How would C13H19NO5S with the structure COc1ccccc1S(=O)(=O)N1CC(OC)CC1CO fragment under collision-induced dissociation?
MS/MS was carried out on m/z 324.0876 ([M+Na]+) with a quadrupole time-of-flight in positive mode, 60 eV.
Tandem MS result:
**S (>30%)** 79.056 [C6H7+],98.036 [C5H6O2+],127.032,136.051,138.068,140.082,199.040
**M (5-30%)** 101.021
CCS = 167.8
